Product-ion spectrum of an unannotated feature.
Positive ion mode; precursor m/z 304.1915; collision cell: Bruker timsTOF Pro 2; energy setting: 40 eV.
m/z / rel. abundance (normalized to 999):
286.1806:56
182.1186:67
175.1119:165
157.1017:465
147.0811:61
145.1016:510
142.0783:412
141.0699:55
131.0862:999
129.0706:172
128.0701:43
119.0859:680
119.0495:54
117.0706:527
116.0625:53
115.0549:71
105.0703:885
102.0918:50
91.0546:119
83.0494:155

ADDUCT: [M+H]+
NEUTRAL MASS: 303.1834
FRAGMENTS: 131.0862 C10H11+; 119.0859 C9H11+; 105.0703 C8H9+
FORMULA: C18H25NO3
GROUPS: amide, benzene ring, morpholine
SMILES: Cc1ccccc1C1(C(=O)N2CCOC(C)C2)CCOCC1
